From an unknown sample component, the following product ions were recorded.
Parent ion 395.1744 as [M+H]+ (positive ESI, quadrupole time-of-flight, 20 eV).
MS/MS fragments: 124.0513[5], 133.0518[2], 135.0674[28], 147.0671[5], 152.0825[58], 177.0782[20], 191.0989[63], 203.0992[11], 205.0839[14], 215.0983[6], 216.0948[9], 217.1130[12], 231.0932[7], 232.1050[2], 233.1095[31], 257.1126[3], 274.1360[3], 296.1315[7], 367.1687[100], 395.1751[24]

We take [M+H]+, so the intact neutral weighs 395.1744 - 1.0073 = 394.1671 Da.
Mass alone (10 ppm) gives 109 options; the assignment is C19H19FN8O, error +1.4 ppm, RDBE 14.
Product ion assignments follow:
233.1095 C13H14FN2O+, loss of C6H6N6
231.0932 C13H12FN2O+, loss of C6H8N6
217.1130 C13H14FN2+, loss of C6H6N6O
216.0948 C12H11FN3+, loss of C7H9N5O
205.0839 C8H9N6O+, loss of C11H11FN2
203.0992 C12H12FN2+, loss of C7H8N6O
191.0989 C11H12FN2+, loss of C8H8N6O
Pieces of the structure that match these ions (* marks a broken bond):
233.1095 *OCC(*)c1c(C)nn(-c2ccccc2F)c1C
231.0932 *OCC(*)c1c(C)nn(-c2ccccc2F)c1C
217.1130 *CC(*)c1c(C)nn(-c2ccccc2F)c1C
205.0839 *C1COCCN1c1nccn2nnnc12
Everything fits Cc1nn(-c2ccccc2F)c(C)c1C1COCCN1c1nccn2nnnc12, a C19H19FN8O molecule.
